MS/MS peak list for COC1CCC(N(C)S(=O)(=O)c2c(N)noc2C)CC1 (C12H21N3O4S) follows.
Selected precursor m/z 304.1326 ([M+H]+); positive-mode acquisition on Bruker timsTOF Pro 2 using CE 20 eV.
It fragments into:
[79.055]=0.070 C6H7+|[81.071]=0.411 C6H9+|[113.097]=0.068 C7H13O+|[161.002]=0.057 C4H5N2O3S+|[192.044]=1.000 C5H10N3O3S+|[272.106]=0.045 C11H18N3O3S+
